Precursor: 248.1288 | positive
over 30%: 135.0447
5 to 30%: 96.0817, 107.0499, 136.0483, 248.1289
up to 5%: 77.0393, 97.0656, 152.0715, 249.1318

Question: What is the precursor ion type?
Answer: [M+H]+
Question: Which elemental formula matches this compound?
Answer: C14H17NO3
Question: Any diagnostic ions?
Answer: 135.0447 = methylenedioxybenzyl or methoxybenzoyl
Question: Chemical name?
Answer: rac-N-[(2R,3S)-2-ethenyloxolan-3-yl]-3-methoxybenzamide
Question: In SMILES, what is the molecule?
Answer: C=CC1OCCC1NC(=O)c1cccc(OC)c1
Question: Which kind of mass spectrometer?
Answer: Bruker timsTOF Pro 2
Question: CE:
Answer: 20 eV
Question: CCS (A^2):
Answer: 155.5
